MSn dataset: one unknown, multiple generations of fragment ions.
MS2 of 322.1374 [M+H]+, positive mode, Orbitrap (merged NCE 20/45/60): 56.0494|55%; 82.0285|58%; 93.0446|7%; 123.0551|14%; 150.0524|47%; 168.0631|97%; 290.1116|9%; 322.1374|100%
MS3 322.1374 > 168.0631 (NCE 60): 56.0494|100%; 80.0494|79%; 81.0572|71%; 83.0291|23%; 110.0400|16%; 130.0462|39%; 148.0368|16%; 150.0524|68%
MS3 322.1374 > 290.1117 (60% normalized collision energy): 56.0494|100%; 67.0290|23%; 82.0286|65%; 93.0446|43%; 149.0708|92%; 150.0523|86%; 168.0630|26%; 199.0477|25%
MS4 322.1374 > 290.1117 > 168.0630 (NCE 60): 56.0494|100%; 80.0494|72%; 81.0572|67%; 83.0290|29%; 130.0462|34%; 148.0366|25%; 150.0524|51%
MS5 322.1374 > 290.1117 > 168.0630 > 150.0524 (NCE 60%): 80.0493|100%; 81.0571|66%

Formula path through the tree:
C13H19F3N3O3+ -(C7H10N2O2)-> C6H9F3NO+
C13H19F3N3O3+ -(CH4O)-> C12H15F3N3O2+ -(C6H6N2O)-> C6H9F3NO+ -(H2O)-> C6H7F3N+
Question: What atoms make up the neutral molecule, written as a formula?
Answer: C13H18F3N3O3
Question: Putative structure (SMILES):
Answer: OC1(C(F)(F)F)CCN(c2cc(OC)nc(COC)n2)CC1
Question: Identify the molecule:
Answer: 1-[6-methoxy-2-(methoxymethyl)pyrimidin-4-yl]-4-(trifluoromethyl)piperidin-4-ol
